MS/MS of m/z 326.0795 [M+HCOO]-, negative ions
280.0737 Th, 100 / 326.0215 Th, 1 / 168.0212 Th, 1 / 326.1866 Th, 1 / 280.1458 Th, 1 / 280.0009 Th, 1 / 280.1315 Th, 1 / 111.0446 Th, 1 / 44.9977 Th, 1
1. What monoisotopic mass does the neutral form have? 281.0819
2. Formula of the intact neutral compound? C14H16ClNO3
3. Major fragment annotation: 280.0737 C14H15ClNO3-
4. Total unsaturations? 7
5. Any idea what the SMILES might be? Cc1ccc(C(=O)NC2CCC(C(=O)O)C2)cc1Cl
6. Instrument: Orbitrap ID-X
7. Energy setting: NCE 15
